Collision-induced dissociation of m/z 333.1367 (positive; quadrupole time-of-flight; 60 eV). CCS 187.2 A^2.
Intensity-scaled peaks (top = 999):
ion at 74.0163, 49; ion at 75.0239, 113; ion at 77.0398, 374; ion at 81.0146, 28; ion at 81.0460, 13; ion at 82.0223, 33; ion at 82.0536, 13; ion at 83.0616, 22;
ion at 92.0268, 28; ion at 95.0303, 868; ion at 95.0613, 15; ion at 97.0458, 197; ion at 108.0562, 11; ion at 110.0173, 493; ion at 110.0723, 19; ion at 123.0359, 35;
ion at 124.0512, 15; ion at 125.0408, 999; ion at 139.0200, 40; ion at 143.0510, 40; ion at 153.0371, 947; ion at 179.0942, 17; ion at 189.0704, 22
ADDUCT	[M+H]+
FORMULA	C16H17FN4O3
SMILES	COc1cc(C(=O)N2CCN(c3cnn(C)c3)C(=O)C2)ccc1F
